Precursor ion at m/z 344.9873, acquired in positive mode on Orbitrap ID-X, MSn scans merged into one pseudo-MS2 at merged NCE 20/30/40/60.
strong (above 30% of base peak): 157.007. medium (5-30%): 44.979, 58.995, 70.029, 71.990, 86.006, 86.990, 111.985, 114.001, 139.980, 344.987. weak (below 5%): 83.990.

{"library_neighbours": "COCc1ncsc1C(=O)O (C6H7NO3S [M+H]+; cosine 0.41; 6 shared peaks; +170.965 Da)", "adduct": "[M+H]+", "candidate_formulas": "C10H9N4O4PS2 (-0.8 ppm), C8H7ClF2N4O5S (+1.9 ppm), C13H10Cl2N2O3S (+3.2 ppm), C16H8O5S2 (-3.8 ppm); 65 CHNOPSFCl formulas within 5 ppm", "formula": "C13H10Cl2N2O3S", "fragments": "157.007 C5H5N2O2S+, 139.980 C5H2NO2S+, 86.990 C3H3OS+, 58.995 C2H3S+, 44.979 CHS+", "smiles": "O=C(CSCc1cc(=O)[nH]c(=O)[nH]1)c1ccc(Cl)cc1Cl"}
